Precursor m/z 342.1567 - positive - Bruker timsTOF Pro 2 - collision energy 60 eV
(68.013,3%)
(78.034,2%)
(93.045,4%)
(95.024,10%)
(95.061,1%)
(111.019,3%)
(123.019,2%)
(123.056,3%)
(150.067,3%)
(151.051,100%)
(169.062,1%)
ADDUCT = [M+H]+
FORMULA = C17H19N5O3
FRAGMENTS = 151.051 C7H7N2O2+, 95.024 C4H3N2O+, 93.045 C5H5N2+
RDBE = 11
GROUPS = amide; pyridine; piperazine; pyrazole
SMILES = C1CN(C(=O)c2cc3n(n2)CCCO3)CCN1C(=O)c1ccccn1
